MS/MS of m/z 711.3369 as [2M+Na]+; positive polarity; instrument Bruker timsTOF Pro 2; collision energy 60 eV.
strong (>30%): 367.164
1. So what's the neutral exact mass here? 344.1736
2. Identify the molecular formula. C19H24N2O4
3. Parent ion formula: C38H48N4NaO8+
